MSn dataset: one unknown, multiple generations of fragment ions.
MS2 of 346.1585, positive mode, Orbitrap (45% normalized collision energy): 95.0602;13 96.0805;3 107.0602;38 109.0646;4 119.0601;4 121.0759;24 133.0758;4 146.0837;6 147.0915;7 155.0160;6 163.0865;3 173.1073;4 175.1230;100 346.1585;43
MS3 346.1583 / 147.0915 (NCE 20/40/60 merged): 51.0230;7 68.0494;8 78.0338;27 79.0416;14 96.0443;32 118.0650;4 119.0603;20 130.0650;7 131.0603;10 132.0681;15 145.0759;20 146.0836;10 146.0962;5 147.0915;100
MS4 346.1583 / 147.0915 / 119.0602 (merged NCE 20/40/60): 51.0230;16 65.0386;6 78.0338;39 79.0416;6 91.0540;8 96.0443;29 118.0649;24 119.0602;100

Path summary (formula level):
C18H24N3O2S+, minus C9H13NO2S gives C9H11N2+, minus C2H4 gives C7H7N2+
adduct	[M+H]+
formula	C18H23N3O2S
smiles	Cc1cccc(S(=O)(=O)NCC2CCN(c3ccccn3)CC2)c1
